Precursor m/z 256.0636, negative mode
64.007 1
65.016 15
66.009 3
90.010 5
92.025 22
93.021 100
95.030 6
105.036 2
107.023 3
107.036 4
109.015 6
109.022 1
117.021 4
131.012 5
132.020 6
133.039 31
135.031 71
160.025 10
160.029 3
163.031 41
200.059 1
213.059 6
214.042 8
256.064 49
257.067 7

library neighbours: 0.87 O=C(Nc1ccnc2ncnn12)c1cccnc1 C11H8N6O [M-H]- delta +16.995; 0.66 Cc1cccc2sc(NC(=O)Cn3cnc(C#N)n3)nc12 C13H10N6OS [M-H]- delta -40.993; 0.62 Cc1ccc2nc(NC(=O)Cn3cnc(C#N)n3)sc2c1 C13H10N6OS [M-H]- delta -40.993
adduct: [M-H]-
neutral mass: 257.0713
candidate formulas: C12H8FN5O (-1.6 ppm), C7H8F5N5 (+3.5 ppm), C9H17F2NOS2 (-4.2 ppm); 21 CHNOPSFCl formulas within 10 ppm
formula: C12H8FN5O
smiles: O=C(Nc1ccnc2ncnn12)c1ccc(F)cc1
instrument: Bruker timsTOF Pro 2
collision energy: 40 eV
ccs: 152.8
